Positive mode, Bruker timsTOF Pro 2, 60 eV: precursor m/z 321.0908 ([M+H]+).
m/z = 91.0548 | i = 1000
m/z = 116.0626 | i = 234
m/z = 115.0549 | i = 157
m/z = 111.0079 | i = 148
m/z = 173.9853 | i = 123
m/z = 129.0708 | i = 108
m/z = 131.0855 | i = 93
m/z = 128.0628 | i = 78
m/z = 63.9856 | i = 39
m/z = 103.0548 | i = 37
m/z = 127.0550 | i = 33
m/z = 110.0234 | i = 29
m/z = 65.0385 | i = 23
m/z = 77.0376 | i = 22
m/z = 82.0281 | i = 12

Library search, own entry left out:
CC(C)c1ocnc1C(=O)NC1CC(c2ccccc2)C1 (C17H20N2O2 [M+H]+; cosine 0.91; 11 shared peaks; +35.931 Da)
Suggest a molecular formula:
C15H16N2O4S
Elemental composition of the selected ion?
C15H17N2O4S+
Major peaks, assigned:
116.0626 C9H8+; 115.0549 C9H7+; 91.0548 C7H7+
Is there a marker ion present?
91.0548 = benzyl/tropylium; 77.0376 = phenyl
Predicted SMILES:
NS(=O)(=O)c1ccc(C(=O)N2CCCC2c2ccccc2)o1
